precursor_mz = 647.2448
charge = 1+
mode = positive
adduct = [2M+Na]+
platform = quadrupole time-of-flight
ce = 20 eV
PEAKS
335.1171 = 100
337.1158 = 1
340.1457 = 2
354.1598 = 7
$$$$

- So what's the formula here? C18H17FN2O2
- Give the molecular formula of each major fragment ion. 335.1171 C18H17FN2NaO2+
